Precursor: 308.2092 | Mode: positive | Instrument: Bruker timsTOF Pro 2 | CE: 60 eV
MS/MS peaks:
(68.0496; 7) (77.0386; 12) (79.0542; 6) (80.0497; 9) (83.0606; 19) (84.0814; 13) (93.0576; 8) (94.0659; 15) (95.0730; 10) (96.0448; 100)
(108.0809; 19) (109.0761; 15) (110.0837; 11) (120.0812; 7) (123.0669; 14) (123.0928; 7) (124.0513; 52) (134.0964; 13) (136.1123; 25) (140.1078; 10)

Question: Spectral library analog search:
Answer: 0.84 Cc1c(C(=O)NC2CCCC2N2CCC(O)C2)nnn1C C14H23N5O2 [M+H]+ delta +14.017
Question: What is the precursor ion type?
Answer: [M+H]+
Question: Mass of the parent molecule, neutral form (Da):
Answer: 307.2008
Question: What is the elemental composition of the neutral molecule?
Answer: C15H25N5O2
Question: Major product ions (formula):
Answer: 136.1123 C9H14N+, 124.0513 C5H6N3O+, 109.0761 C6H9N2+, 108.0809 C7H10N+, 96.0448 C5H6NO+
Question: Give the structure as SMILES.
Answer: COC1CCN(C2CCCC2NC(=O)c2nnn(C)c2C)C1
